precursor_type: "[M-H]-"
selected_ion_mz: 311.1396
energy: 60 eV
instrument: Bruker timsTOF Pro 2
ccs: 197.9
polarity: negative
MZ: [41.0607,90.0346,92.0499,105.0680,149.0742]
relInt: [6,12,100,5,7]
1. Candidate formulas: C18H20N2O3 (-1.7 ppm), C11H17FN8O2 (+3.3 ppm), C15H30Cl2S (+7.5 ppm); 37 CHNOPSFCl formulas within 10 ppm
2. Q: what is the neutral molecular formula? C18H20N2O3
3. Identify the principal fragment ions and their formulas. 92.0499 C6H6N-, 90.0346 C6H4N-
4. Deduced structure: Cc1ccc(C)c(CN(C)C(=O)c2ccc(C(=O)O)c(C)n2)c1
